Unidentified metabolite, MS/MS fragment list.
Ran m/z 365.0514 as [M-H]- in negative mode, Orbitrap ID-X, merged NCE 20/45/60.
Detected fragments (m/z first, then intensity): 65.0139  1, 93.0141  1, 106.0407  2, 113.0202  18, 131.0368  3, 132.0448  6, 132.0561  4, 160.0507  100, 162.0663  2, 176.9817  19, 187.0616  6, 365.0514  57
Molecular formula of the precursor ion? C15H11F2N4O3S-. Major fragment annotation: 187.0616 C9H7N4O-, 160.0507 C8H6N3O-, 132.0561 C7H6N3-, 113.0202 C6H3F2-. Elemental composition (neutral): C15H12F2N4O3S. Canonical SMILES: c1(F)cc(F)cc(S(=O)(=O)N2CCc3nc4cc[nH]n4c(=O)c3C2)c1.
